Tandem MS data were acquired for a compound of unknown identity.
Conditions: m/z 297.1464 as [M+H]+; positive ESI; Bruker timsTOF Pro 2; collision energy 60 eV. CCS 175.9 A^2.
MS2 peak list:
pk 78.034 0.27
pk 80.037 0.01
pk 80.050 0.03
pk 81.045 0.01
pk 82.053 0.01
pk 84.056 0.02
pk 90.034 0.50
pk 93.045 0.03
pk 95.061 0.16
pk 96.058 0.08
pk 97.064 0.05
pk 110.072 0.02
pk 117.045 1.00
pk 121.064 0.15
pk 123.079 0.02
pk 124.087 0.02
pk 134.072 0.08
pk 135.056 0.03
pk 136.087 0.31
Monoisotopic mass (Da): 296.1386
Q: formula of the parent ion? C15H17N6O+
Propose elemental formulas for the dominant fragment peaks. 136.087 C7H10N3+; 117.045 C7H5N2+; 90.034 C6H4N+
Which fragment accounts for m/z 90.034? C6H4N+
Going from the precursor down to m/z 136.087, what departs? C8H7N3O
Give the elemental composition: C15H16N6O
Double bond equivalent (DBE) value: 11
Structural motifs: amide, nitrile, pyridine, pyrrolidine
Top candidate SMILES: Cc1nc(C2CCCN2C(=O)c2ccc(C#N)c(C)n2)n[nH]1
